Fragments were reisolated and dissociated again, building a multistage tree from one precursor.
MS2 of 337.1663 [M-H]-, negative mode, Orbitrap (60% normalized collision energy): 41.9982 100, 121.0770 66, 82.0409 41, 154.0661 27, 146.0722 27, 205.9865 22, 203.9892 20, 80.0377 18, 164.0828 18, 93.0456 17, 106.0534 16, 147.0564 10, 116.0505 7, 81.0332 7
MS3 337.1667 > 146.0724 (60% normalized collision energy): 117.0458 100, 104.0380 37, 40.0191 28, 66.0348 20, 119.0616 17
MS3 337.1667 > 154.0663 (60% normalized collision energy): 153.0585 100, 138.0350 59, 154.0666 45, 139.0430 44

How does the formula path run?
C19H21N4O2- -(C11H13NO2)-> C8H8N3-
C19H21N4O2- -(C8H13N3O2)-> C11H8N-
Q: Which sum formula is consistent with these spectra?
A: C19H22N4O2
Q: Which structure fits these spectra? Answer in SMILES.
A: O=C(NC(CO)Cc1c[nH]c2ccccc12)C1CCc2nccn2C1
